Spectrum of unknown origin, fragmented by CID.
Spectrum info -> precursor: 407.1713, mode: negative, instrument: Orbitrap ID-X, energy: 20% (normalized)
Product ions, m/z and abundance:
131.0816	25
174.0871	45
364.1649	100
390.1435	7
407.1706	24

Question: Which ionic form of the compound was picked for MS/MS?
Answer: [M-H]-
Question: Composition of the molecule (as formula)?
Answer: C22H24N4O4
Question: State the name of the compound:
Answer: EiM08-07336
Question: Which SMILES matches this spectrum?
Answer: NC(=O)NCCCC(NC(=O)Cn1c(-c2ccccc2)cc2ccccc21)C(=O)O
